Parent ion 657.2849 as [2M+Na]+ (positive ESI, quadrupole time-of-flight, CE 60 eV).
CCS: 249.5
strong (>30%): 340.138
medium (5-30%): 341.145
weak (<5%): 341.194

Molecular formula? C15H19N5O3. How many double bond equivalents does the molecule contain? 9.
